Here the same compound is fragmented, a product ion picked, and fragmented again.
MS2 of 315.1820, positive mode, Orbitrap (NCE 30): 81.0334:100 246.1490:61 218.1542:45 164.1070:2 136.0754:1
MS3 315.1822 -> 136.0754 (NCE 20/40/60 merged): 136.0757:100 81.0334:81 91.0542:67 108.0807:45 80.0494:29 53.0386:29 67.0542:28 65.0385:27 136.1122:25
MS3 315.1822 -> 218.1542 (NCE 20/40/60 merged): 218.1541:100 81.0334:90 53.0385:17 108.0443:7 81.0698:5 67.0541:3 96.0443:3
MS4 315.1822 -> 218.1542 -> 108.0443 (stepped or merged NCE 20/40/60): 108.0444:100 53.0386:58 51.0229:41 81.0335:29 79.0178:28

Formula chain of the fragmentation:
C17H23N4O2+ -(C9H13N3O)-> C8H10NO+
C17H23N4O2+ -(C3H3N3O)-> C14H20NO+ -(C8H14)-> C6H6NO+
1. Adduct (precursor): [M+H]+
2. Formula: C17H22N4O2
3. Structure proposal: O=C(c1ccc(Cn2ccnn2)o1)N1CCC2(CCCC2)CC1
